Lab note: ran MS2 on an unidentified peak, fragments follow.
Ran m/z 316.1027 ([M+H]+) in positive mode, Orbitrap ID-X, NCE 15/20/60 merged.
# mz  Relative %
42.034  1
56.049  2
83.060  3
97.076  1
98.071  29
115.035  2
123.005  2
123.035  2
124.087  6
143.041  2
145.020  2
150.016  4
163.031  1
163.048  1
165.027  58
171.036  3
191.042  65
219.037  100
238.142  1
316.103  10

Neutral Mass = 315.0943
Precursor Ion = C12H13F3N5O2+
Fragments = 219.037 C8H6F3N2O2+, 191.042 C7H6F3N2O+, 165.027 C5H4F3N2O+, 124.087 C6H10N3+, 98.071 C4H8N3+
Formula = C12H12F3N5O2
Rdbe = 8
Groups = amide; pyrazole; trifluoromethyl
Smiles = C(F)(F)(F)c1ccc(=O)n(C(C)C(=O)Nc2cnn(C)c2)n1
